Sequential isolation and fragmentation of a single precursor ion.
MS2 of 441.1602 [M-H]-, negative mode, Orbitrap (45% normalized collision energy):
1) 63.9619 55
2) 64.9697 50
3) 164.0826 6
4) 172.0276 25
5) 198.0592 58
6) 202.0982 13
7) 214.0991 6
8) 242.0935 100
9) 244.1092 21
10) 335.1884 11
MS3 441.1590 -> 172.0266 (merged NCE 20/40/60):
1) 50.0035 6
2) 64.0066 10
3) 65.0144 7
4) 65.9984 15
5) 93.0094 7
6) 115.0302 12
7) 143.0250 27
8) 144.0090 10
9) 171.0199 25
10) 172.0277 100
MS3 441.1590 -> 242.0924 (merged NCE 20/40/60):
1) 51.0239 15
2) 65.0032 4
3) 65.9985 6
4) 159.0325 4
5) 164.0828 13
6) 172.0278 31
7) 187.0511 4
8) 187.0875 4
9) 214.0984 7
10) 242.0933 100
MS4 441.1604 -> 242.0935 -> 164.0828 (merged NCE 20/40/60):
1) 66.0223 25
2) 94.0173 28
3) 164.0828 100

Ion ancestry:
C22H25N4O4S- -(C9H13NO2S)-> C13H12N3O2- -(C5H2O)-> C8H10N3O-
Formula: C22H26N4O4S
Translate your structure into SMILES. Cc1oc(-c2[nH]ncc2C(=O)N2CCCC2)cc1S(=O)(=O)NCCCc1ccccc1
Molecule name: 2-METHYL-N-(3-PHENYLPROPYL)-5-[4-(PYRROLIDINE-1-CARBONYL)-1H-PYRAZOL-5-YL]FURAN-3-SULFONAMIDE
